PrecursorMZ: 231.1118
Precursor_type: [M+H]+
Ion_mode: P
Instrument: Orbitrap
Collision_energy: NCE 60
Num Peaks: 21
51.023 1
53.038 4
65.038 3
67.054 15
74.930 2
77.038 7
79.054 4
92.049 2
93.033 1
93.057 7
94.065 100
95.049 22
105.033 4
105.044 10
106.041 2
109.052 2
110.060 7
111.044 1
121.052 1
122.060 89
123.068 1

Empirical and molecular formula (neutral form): C13H14N2O2
What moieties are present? phenol, aniline nitrogen, benzene ring
Connectivity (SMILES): Nc1ccc(O)c(Cc2cc(N)ccc2O)c1
Name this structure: 2,2'-Methylenebis(4-aminophenol)
